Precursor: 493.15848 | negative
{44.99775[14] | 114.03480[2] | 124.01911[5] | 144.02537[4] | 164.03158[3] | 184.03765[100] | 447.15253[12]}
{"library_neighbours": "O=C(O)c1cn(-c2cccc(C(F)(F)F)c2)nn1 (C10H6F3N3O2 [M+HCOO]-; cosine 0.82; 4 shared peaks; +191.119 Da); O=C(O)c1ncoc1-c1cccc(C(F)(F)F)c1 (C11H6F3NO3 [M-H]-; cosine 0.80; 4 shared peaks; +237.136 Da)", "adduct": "[M+HCOO]-", "candidate_formulas": "C13H21F5N8O4 (-0.7 ppm), C23H23F3N2O4 (-1.6 ppm), C19H33N2O4PS2 (-3.7 ppm), C20H24F4N2O5 (-4.1 ppm); 122 CHNOPSFCl formulas within 5 ppm", "formula": "C23H23F3N2O4", "precursor_ion": "C24H24F3N2O6-", "fragments": "447.15253 C23H22F3N2O4-; 184.03765 C9H5F3N-; 144.02537 C9H3FN-", "smiles": "COc1cc(C=CC(=O)NCCn2c(C(F)(F)F)cc3ccccc32)cc(OC)c1OC", "name": "TG6-10-1", "instrument": "Orbitrap ID-X, MSn scans merged into one pseudo-MS2", "collision_energy": "NCE 15/20/40/60 merged"}
